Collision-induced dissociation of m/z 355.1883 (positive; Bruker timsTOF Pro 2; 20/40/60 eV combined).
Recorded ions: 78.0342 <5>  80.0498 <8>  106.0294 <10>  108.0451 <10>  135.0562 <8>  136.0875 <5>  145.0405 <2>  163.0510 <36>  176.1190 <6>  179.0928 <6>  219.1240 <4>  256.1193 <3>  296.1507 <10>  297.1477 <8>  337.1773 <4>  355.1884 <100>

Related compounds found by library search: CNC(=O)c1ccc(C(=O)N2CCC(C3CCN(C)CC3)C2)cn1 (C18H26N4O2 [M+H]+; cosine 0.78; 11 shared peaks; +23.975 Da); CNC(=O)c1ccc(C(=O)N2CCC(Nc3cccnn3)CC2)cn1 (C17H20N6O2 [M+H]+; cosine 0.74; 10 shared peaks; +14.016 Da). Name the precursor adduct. [M+H]+. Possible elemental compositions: C10H24ClFN10O (+0.9 ppm), C12H28Cl2N8 (-1.1 ppm), C15H23FN6O3 (-1.5 ppm), C18H22N6O2 (+1.7 ppm); 52 CHNOPSFCl formulas within 10 ppm. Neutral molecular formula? C18H22N6O2. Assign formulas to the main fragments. 296.1507 C16H18N5O+, 163.0510 C8H7N2O2+, 108.0451 C6H6NO+, 106.0294 C6H4NO+, 80.0498 C5H6N+. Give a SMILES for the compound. CNC(=O)c1ccc(C(=O)N2CCCC(c3nncn3C3CC3)C2)cn1.
